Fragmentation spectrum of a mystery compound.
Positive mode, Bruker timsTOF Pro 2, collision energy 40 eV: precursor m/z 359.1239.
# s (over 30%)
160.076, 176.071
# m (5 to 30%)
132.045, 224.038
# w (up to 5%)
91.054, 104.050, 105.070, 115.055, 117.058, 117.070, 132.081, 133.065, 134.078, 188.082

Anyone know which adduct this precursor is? [M+H]+
Monoisotopic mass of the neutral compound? 358.1163
Elemental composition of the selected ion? C16H21F2N2O3S+
m/z 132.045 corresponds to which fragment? C8H6NO+
Formula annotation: C16H20F2N2O3S
Structure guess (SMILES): CC1CN(S(=O)(=O)c2ccc(N3CCCC3=O)cc2)CCC1(F)F
